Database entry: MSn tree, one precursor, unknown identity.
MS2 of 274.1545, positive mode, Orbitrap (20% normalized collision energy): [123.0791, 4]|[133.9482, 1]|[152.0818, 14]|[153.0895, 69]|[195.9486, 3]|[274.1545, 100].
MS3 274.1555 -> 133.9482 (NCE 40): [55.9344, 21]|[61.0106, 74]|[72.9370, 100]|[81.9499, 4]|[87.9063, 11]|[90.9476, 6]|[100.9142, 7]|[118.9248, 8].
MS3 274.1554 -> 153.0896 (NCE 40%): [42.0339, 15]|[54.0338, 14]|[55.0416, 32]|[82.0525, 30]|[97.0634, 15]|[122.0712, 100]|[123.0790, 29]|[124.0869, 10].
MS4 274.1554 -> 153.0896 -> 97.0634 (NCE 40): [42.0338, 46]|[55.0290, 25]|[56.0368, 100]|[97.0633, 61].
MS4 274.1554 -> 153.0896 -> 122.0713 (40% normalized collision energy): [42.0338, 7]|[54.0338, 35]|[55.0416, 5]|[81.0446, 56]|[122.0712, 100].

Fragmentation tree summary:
C15H20N3O2+ -(C8H9O)-> C7H11N3O+ -(C3H4O)-> C4H7N3+
C15H20N3O2+ -(C8H9O)-> C7H11N3O+ -(CH3O)-> C6H8N3+
Ion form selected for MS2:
[M+H]+
Elemental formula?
C15H19N3O2
Candidate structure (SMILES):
CCc1ccccc1OCc1nnc2n1CCOCC2
